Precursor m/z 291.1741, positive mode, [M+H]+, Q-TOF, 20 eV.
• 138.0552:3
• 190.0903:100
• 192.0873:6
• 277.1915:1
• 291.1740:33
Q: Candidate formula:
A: C13H26N2O3S
Q: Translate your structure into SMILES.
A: CCC(C)NC(=O)C(C)N1CCC(C)S(=O)(=O)CC1
